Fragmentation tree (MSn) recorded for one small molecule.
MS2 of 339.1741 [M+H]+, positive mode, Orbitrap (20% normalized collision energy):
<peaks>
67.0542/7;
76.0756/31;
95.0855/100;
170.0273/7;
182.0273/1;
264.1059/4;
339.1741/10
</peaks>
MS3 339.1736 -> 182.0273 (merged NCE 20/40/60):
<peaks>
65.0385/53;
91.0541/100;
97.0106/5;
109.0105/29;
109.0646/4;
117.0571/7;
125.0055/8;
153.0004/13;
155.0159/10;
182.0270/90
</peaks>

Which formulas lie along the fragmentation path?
C17H27N2O3S+ -(C9H19NO)-> C8H8NO2S+
Formula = C17H26N2O3S
Smiles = CN(CCO)S(=O)(=O)c1ccccc1CNC1CCC12CCC2
